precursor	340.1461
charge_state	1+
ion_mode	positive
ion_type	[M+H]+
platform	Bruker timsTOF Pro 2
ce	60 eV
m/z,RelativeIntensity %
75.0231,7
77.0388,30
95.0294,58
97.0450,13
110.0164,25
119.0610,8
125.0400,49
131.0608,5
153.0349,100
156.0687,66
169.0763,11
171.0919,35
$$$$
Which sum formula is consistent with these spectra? C19H18FN3O2
Molecule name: 2-[1-(3-fluoro-4-methoxybenzoyl)pyrrolidin-2-yl]-1H-1,3-benzodiazole
What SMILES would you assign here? COc1ccc(C(=O)N2CCCC2c2nc3ccccc3[nH]2)cc1F
